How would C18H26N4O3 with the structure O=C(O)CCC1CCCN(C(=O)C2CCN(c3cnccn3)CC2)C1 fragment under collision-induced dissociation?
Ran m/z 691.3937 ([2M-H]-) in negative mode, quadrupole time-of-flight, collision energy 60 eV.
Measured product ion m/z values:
(345.1929,1.00) [C18H25N4O3-]|(301.2032,0.04) [C17H25N4O-]|(194.1549,0.02) [C12H20NO-]|(188.0831,0.04) [C10H10N3O-]|(156.1034,0.19) [C8H14NO2-]|
(94.0412,0.04) [C4H4N3-]
CCS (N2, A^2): 260.8
